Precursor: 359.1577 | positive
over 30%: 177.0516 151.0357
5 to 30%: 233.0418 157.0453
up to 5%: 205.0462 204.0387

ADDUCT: [M+H]+
CANDIDATE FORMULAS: C20H20F2N2O2 (+3.2 ppm), C16H29Cl2FO3 (+7.4 ppm), C11H24ClFN6O4 (-7.6 ppm); 73 CHNOPSFCl formulas within 10 ppm
FORMULA: C20H20F2N2O2
PRECURSOR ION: C20H21F2N2O2+
SMILES: O=C(c1ccc(Oc2ccc(F)cc2F)cc1)N1C2CCNCC1CC2
INSTRUMENT: Bruker timsTOF Pro 2
COLLISION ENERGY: 60 eV
CCS: 189.7
